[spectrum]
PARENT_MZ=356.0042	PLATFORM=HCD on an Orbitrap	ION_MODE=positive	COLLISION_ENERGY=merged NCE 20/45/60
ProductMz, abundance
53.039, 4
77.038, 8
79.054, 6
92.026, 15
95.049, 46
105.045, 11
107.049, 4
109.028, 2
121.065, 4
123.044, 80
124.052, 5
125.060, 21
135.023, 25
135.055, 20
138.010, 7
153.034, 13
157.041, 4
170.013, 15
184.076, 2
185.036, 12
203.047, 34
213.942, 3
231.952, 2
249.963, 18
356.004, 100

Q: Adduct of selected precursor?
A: [M+H]+
Q: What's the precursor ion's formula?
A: C14H16BrNO3P+
Q: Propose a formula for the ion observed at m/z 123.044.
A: C7H7O2+
Q: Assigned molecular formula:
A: C14H15BrNO3P
Q: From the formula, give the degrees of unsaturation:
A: 8
Q: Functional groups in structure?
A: methoxy, aniline nitrogen, benzene ring, aryl bromide
Q: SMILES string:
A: COc1ccc(OP(C)(=O)Nc2cccc(Br)c2)cc1
